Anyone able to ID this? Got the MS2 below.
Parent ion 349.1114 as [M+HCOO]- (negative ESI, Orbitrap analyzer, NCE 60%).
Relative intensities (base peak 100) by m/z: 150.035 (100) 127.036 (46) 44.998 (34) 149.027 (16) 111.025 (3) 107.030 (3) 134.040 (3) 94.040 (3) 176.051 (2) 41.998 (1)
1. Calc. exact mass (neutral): 304.1136
2. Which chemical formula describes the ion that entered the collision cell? C16H15F2N4O3-
3. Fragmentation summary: 107.030 C7H4F-
4. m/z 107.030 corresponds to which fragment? C7H4F-
5. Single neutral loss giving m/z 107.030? C9H11FN4O3
6. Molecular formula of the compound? C15H14F2N4O
7. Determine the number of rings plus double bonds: 10
8. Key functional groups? amide, benzene ring, aryl fluoride
9. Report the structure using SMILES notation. O=C(Cc1ccc(F)cc1F)NC1CN(c2cnccn2)C1
